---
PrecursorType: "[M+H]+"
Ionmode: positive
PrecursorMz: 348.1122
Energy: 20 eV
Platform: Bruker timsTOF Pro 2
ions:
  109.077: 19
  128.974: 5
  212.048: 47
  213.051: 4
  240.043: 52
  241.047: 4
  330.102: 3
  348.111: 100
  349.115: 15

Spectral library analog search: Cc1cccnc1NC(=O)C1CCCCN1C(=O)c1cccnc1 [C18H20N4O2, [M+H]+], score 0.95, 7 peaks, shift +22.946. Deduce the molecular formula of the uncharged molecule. C17H18ClN3O3. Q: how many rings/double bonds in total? 10. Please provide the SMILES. Cc1ccc(NC(=O)C2CCN(C(=O)c3ccc(Cl)o3)CC2)nc1.
